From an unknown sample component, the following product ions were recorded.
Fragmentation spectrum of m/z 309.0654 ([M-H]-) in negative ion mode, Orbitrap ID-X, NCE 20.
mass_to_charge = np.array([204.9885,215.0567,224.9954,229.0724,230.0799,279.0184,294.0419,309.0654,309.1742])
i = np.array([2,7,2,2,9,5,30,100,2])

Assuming [M-H]-, subtracting the adduct gives 309.0654 + 1.0073 = 310.0727 Da for the neutral.
Even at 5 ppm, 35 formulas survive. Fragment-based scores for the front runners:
C9H18ClF3N2O2S -0.9 ppm, 76%
C12H14N4O4S -2.9 ppm, 92%
C7H17F2N2O7P -4.7 ppm, 92%
Parsimony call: C12H14N4O4S (-2.9 ppm, RDBE 8) beats C7H17F2N2O7P, which covers the fragments equally but needs more heteroatom kinds.
Subformula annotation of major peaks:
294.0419 C11H10N4O4S-, loss of a methyl radical (CH3)
279.0184 C10H7N4O4S-, loss of C2H6
Portions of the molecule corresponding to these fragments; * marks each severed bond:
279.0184 *Oc1ncnc(NS(=O)(=O)c2ccc(N)cc2)c1O*
Which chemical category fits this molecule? Benzenoids > Benzene and substituted derivatives > Benzenesulfonamides
Confirmed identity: Sulfadoxine, C12H14N4O4S, COc1ncnc(NS(=O)(=O)c2ccc(N)cc2)c1OC
